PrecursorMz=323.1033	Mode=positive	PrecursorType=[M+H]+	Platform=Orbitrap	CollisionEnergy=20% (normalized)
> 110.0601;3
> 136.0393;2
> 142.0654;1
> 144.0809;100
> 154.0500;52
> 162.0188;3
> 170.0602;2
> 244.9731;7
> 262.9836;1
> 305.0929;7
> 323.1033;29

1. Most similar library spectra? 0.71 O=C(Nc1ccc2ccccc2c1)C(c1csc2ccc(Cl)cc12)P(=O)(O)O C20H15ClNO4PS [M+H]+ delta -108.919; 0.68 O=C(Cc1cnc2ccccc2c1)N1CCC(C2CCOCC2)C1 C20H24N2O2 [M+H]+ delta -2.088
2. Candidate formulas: C18H20ClFS (+0.6 ppm), C18H14N2O4 (+2.1 ppm), C7H17ClF2N6O4 (-2.4 ppm); 31 CHNOPSFCl formulas within 5 ppm
3. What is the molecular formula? C18H14N2O4
4. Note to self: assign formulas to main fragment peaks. 305.0929 C18H13N2O3+; 154.0500 C7H8NO3+; 144.0809 C10H10N+
5. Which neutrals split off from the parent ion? H2O (water) to 305.0929
6. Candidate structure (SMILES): O=C(Nc1cc(O)cc(C(=O)O)c1)Nc1ccc2ccccc2c1
7. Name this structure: FzM1.8
